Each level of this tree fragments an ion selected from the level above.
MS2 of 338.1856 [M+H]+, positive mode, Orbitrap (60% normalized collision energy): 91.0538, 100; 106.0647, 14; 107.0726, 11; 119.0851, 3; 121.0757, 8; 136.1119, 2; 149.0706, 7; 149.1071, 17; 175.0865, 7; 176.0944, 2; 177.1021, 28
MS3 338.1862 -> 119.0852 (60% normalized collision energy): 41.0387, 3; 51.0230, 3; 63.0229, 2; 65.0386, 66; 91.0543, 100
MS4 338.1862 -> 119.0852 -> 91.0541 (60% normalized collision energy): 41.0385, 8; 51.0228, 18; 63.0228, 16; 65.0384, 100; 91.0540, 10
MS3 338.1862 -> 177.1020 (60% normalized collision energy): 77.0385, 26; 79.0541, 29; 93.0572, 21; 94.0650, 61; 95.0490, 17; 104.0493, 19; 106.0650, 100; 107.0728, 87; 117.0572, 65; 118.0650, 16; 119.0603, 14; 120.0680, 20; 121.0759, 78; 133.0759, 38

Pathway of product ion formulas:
C20H24N3O2+ -(C11H13N3O2)-> C9H11+ -(C2H4)-> C7H7+
C20H24N3O2+ -(C10H11NO)-> C10H13N2O+
Q: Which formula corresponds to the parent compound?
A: C20H23N3O2
Q: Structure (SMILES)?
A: CCN1C(=O)Cc2cc(NC(=O)NCCCc3ccccc3)ccc21
